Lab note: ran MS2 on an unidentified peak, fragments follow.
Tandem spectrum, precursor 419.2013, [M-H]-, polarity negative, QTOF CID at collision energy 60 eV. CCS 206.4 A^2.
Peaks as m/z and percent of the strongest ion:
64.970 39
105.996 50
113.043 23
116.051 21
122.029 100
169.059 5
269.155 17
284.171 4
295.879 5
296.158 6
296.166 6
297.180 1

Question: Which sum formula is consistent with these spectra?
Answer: C22H32N2O4S
Question: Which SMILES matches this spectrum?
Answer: CC(C)NS(=O)(=O)Cc1ccccc1CNC(=O)C12CC3CC(CC(O)(C3)C1)C2
Question: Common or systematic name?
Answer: 3-hydroxy-N-[(2-{[(propan-2-yl)sulfamoyl]methyl}phenyl)methyl]adamantane-1-carboxamide
